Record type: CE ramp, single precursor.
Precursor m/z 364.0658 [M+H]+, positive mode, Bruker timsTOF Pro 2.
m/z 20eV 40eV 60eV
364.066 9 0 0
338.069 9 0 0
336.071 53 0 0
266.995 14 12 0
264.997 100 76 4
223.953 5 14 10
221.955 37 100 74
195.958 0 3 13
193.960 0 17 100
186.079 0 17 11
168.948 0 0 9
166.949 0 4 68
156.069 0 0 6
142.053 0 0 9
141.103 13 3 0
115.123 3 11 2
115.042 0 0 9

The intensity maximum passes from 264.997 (C11H10BrN2O+) at low energy to 193.960 (C8H5BrN+) at high energy.
fragments	336.071 C15H19BrN3O+; 264.997 C11H10BrN2O+; 221.955 C9H5BrNO+; 193.960 C8H5BrN+; 186.079 C11H10N2O+; 141.103 C7H13N2O+; 115.123 C6H15N2+
formula	C16H18BrN3O2
smiles	CCCC1C(=O)NCCN1C(=O)c1[nH]c2ccccc2c1Br
